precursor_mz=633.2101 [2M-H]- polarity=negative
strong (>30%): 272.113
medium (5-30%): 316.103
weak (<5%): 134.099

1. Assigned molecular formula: C17H19NO3S
2. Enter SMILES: CC(C)(C(=O)O)c1ccc(NC(=O)CCc2ccsc2)cc1
3. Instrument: Bruker timsTOF Pro 2
4. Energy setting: 20/40/60 eV combined
5. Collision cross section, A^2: 245.1
